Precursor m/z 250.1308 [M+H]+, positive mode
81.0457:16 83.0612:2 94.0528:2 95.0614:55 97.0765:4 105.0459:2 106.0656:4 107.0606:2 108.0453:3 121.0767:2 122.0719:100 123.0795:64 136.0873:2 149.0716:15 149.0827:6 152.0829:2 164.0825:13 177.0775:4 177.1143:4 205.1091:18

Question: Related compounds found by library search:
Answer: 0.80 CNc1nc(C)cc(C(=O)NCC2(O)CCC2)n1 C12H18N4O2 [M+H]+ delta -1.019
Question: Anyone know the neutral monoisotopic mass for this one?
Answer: 249.1226
Question: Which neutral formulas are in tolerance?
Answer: C9H20N3O3P (-2.8 ppm), C11H15N5O2 (+3.8 ppm), C8H19N5O2S (-9.7 ppm); 9 CHNOPSFCl formulas within 10 ppm
Question: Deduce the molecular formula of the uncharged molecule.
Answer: C11H15N5O2
Question: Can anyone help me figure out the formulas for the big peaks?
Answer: 205.1091 C10H13N4O+; 149.0827 C7H9N4+; 122.0719 C6H8N3+; 95.0614 C5H7N2+; 81.0457 C4H5N2+
Question: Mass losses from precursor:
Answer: CH3NO (formamide (or NH3 + CO)) to 205.1091
Question: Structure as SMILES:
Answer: CNc1nc(C)cc(C(=O)NC2(C(N)=O)CC2)n1
Question: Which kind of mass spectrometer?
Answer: Bruker timsTOF Pro 2
Question: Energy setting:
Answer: 40 eV
